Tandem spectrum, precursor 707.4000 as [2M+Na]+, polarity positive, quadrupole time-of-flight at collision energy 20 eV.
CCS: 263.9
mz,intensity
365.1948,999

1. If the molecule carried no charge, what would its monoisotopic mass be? 342.2056
2. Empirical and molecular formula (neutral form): C19H26N4O2
3. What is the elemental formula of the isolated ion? C38H52N8NaO4+
